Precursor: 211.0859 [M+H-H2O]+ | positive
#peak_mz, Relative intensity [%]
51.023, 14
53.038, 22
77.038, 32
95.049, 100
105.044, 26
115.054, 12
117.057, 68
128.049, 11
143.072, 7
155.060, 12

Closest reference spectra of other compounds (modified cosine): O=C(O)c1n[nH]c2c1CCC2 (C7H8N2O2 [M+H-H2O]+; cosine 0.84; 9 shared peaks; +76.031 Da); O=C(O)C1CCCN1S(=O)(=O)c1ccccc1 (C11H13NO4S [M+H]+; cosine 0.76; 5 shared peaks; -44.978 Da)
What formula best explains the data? C13H12N2O2
List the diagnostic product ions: 77.038 = phenyl
Please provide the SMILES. O=C(O)c1nn(-c2ccccc2)c2c1CCC2
Instrument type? Orbitrap ID-X
Energy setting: 60% (normalized)
